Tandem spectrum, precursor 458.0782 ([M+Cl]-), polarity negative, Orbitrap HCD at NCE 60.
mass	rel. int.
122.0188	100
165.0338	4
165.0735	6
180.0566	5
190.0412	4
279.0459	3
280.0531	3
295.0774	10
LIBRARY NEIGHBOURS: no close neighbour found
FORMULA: C19H22FN3O3S2
GROUPS: amide, aniline nitrogen, sulfonamide, thioether, benzene ring, aryl fluoride
SMILES: CC(C)Sc1ccc(CC(=O)Nc2cc3c(cc2F)N(C)S(=O)(=O)N3C)cc1
